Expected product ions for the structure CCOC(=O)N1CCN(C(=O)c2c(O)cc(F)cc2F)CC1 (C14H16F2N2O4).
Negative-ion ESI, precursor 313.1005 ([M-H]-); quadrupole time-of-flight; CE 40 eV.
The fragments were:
ion 241.080: 100 C11H11F2N2O2-, ion 129.016: 91 C6H3F2O-, ion 224.053: 10 C11H8F2NO2-, ion 198.036: 10, ion 178.030: 9, ion 89.003: 4 C6HO-, ion 128.007: 4, ion 192.047: 4
ion 313.099: 3 C14H15F2N2O4-, ion 219.056: 3, ion 166.032: 3, ion 129.067: 2 C5H9N2O2-, ion 221.077: 2
Ion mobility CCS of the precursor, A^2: 171.9
